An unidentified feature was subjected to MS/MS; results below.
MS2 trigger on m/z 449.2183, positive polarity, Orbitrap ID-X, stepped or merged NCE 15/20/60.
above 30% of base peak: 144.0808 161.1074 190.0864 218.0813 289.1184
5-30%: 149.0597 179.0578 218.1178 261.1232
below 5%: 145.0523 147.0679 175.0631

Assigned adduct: [M+H]+. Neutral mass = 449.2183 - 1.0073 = 448.2110 Da.
Mass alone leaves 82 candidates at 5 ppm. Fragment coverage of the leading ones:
C25H28N4O4 -0.1 ppm, 100%
C16H30FN8O4P -0.3 ppm, 100%
C22H29FN4O5 -2.6 ppm, 100%
Rather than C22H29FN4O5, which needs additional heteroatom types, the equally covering C25H28N4O4 is selected (-0.1 ppm, RDBE 14).
Identify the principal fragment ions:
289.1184 C15H17N2O4+, loss of C10H12N2
218.0813 C12H12NO3+, loss of C13H17N3O
190.0864 C11H12NO2+, loss of C14H17N3O2
161.1074 C10H13N2+, loss of C15H16N2O4
144.0808 C10H10N+, loss of C15H19N3O4
Q: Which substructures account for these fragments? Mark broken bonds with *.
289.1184 *C(=O)C(C)NC(=O)c1cc2c(OC)ccc(OC)c2n1C
218.0813 *C(=O)c1cc2c(OC)ccc(OC)c2n1C
190.0864 *c1cc2c(OC)ccc(OC)c2n1C
161.1074 *NCCc1c[nH]c2ccccc12
Note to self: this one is [nH]1cc(CCNC(=O)C(C)NC(=O)c2cc3c(OC)ccc(OC)c3n2C)c2ccccc12, C25H28N4O4.
How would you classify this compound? Carboxylic acids and derivatives
